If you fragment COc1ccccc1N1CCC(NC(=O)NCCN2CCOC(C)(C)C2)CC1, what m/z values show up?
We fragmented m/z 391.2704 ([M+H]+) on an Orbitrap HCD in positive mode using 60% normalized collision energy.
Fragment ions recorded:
233.1287(27) (C13H17N2O2+)
190.1227(100) (C12H16NO+)
188.1071(15) (C12H14NO+)
185.1286(97) (C9H17N2O2+)
175.0993(8) (C11H13NO+)
174.0916(12) (C11H12NO+)
162.0914(48) (C10H12NO+)
142.1227(12) (C8H16NO+)
141.1022(13) (C7H13N2O+)
136.0758(62) (C8H10NO+)
134.0601(11) (C8H8NO+)
121.0523(9) (C7H7NO+)
115.0992(9) (C6H13NO+)
113.0709(9) (C5H9N2O+)
84.0808(14) (C5H10N+)
55.0543(20) (C4H7+)
